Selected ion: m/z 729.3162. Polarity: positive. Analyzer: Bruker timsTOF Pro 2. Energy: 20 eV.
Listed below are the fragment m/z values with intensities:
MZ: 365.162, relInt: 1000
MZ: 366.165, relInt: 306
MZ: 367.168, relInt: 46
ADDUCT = [2M+H]+
NEUTRAL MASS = 364.1535
FORMULA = C20H20N4O3
RDBE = 13
